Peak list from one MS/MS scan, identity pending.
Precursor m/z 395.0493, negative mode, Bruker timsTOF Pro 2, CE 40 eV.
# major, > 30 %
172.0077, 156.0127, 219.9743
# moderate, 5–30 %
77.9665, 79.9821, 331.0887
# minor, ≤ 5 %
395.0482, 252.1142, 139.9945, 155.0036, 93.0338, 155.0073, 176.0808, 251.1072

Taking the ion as [M-H]-, the neutral mass is 395.0493 + 1.0073 = 396.0566 Da.
235 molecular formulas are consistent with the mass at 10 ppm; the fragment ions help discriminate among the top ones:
C10H19F2N2O8PS -0.5 ppm, 100%
C15H16N4O5S2 +0.9 ppm, 100%
C19H16F3O2PS +1.3 ppm, 100%
C16H17F4O3PS -1.6 ppm, 100%
Parsimony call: C15H16N4O5S2 (+0.9 ppm, RDBE 10) beats C19H16F3O2PS, which covers the fragments equally but needs more heteroatom kinds.
Working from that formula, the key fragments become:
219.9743 C6H6NO4S2-, loss of C9H9N3O
156.0127 C6H6NO2S-, loss of C9H9N3O3S
79.9821 H2NO2S-, loss of C15H13N3O3S
77.9665 NO2S-, loss of C15H15N3O3S
Fragment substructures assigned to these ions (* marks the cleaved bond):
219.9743 *S(=O)(=O)c1ccc(S(N)(=O)=O)cc1
156.0127 *c1ccc(S(N)(=O)=O)cc1
79.9821 *S(N)(=O)=O
77.9665 *S(N)(=O)=O
Pretty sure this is Cc1ccc(-c2n[nH]c(NS(=O)(=O)c3ccc(S(N)(=O)=O)cc3)c2C)o1 - formula checks out as C15H16N4O5S2.
